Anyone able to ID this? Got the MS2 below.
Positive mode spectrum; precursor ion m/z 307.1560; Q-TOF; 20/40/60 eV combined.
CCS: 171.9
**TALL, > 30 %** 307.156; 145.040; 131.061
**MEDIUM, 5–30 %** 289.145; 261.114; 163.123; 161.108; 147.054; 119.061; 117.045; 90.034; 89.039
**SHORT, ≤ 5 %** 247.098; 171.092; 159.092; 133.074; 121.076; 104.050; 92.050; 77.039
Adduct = [M+H]+
Formula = C18H18N4O
Groups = amide, aniline nitrogen, benzene ring, pyrrolidine, pyrazole
Smiles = O=C(Nc1ccccc1N1CCCC1)c1[nH]nc2ccccc12
